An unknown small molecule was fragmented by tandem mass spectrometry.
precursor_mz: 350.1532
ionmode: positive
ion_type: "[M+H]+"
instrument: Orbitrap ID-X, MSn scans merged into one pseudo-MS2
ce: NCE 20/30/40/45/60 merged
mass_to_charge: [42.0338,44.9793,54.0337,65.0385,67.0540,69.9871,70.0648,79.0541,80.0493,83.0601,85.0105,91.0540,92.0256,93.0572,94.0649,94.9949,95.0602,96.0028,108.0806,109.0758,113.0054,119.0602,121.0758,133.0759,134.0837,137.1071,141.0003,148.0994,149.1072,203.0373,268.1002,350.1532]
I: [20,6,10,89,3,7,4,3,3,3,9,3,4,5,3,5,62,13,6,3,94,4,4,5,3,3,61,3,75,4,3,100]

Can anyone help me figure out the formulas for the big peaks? 149.1072 C9H13N2+, 141.0003 C6H5O2S+, 113.0054 C5H5OS+, 96.0028 C5H4S+, 95.0602 C5H7N2+, 65.0385 C5H5+, 54.0337 C3H4N+, 42.0338 C2H4N+
Which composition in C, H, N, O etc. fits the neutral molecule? C17H23N3O3S
Assigned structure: CCOc1ccccc1S(=O)(=O)N1CCCC(c2cnn(C)c2)C1
